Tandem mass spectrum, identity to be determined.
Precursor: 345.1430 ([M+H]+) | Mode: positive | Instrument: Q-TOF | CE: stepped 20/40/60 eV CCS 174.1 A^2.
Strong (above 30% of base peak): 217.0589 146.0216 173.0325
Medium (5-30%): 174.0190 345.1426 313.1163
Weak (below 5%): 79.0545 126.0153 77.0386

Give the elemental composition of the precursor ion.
C16H20F3N2O3+
Note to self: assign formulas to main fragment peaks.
313.1163 C15H16F3N2O2+, 217.0589 C9H8F3N2O+, 173.0325 C7H4F3N2+, 146.0216 C6H3F3N+, 126.0153 C6H2F2N+, 79.0545 C6H7+
Which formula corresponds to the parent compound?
C16H19F3N2O3
What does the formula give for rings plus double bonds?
7
Structure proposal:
COC1CCC2OCCN(C(=O)c3ccc(C(F)(F)F)cn3)C2C1
Record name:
6-methoxy-4-[5-(trifluoromethyl)pyridine-2-carbonyl]-octahydro-2H-1,4-benzoxazine
